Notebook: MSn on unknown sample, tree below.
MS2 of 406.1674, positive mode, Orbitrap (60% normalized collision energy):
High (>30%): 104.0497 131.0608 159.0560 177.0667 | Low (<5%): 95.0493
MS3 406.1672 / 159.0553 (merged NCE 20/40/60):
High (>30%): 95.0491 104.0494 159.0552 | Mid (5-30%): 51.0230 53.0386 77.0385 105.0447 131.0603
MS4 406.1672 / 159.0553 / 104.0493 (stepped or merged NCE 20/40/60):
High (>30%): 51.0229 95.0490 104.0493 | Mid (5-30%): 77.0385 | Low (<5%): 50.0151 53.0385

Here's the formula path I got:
C22H21FN5O2+, minus C13H14FN3O gives C9H7N2O+, minus C2HNO gives C7H6N+
Question: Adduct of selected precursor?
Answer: [M+H]+
Question: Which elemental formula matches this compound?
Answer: C22H20FN5O2
Question: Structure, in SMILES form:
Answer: N1(C(=O)c2cc(C)cc3cn[nH]c23)CCCC(c2nc(-c3cccc(F)c3)no2)C1
